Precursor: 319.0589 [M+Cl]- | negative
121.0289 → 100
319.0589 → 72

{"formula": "C13H16O7", "rdbe": "6", "class": "Organic oxygen compounds > Organooxygen compounds", "np_class": "Shikimates and Phenylpropanoids; Phenolic acids (C6-C1); Simple phenolic acids", "smiles": "O=Cc1ccccc1OC1OC(CO)C(O)C(O)C1O", "name": "Helicin", "instrument": "Orbitrap ID-X", "collision_energy": "NCE 15%"}
